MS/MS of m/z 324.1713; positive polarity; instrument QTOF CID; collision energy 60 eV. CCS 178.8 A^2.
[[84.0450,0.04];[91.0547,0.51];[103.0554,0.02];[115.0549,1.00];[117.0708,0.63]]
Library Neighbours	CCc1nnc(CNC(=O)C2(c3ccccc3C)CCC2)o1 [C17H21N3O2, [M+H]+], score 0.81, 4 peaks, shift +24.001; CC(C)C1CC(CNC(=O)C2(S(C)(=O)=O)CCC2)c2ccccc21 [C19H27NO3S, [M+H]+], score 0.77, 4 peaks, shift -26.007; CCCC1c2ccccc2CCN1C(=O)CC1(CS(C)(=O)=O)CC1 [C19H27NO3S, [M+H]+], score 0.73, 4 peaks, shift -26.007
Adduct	[M+H]+
Formula	C19H21N3O2
Smiles	C1(=O)CC(c2noc(C3(c4ccccc4)CC3)n2)CN1CC1CC1
